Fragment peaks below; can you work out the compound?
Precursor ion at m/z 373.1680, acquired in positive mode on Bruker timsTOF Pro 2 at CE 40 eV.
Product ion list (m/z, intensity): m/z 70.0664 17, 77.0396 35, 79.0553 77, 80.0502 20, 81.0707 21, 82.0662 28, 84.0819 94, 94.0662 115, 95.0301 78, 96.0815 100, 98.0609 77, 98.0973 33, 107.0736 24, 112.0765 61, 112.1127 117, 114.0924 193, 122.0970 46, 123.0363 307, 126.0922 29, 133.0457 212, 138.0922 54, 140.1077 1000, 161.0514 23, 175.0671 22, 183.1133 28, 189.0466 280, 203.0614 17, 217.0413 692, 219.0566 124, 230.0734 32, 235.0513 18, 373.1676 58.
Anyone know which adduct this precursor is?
[M+H]+
What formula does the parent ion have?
C19H22FN4O3+
Which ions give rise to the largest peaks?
217.0413 C11H6FN2O2+; 189.0466 C10H6FN2O+; 140.1077 C8H14NO+
From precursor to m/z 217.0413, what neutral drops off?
C8H16N2O
What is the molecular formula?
C19H21FN4O3
Which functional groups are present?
amide, tertiary amine, benzene ring, morpholine, aryl fluoride
Elucidated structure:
n1c(C(=O)NCC2CN(C3CC3)CCO2)ccc(=O)n1-c1ccccc1F
